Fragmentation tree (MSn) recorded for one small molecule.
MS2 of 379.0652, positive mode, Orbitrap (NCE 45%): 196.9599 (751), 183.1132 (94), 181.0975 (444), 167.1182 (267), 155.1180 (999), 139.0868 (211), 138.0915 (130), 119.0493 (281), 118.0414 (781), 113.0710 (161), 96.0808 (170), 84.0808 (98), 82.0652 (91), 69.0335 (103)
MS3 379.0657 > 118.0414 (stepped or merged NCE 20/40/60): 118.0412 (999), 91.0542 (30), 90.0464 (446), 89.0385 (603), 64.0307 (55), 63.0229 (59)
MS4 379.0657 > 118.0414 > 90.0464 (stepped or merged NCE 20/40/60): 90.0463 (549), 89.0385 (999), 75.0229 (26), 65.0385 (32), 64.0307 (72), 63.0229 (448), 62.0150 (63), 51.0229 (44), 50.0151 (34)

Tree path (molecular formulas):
C17H20BrN2O3+ -(C9H14BrN2O2)-> C8H6O+ -(CO)-> C7H6+
What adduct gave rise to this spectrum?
[M+H]+
Identify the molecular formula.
C17H19BrN2O3
Propose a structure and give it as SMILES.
O=C1CC2(CCN(C(=O)C3COc4ccc(Br)cc43)CC2)CN1
